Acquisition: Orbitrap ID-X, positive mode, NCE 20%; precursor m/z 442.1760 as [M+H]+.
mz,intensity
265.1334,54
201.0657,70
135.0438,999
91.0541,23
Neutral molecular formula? C26H23N3O4
Annotate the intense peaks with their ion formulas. 265.1334 C17H17N2O+; 201.0657 C11H9N2O2+; 135.0438 C8H7O2+
Diagnostic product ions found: 135.0438 = methylenedioxybenzyl or methoxybenzoyl; 91.0541 = benzyl/tropylium
Compound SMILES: O=C(NCc1ccc2c(c1)OCO2)c1cn(Cc2ccccc2)nc1OCc1ccccc1
